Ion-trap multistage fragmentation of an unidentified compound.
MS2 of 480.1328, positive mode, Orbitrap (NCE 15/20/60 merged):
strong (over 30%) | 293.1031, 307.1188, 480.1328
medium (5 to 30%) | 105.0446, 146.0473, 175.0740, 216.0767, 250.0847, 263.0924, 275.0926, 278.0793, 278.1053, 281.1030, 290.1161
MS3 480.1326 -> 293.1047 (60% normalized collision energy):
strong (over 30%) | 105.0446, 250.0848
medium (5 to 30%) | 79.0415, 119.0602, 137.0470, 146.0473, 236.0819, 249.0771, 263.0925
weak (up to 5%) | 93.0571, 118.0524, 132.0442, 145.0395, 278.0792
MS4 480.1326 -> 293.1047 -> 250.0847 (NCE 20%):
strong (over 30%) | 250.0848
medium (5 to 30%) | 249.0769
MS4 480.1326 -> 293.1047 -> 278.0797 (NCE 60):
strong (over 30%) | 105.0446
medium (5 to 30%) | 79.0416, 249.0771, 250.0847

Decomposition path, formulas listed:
C23H22N5O5S+ -(C7H9NO3S)-> C16H13N4O2+ -(CH3)-> C15H10N4O2+
1. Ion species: [M+H]+
2. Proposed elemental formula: C23H21N5O5S
3. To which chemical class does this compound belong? Pyrimidines and pyrimidine derivatives
4. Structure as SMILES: COc1nc(-c2ccncc2)nc(NS(=O)(=O)c2ccc(C)cn2)c1Oc1ccccc1OC
5. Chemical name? Avosentan
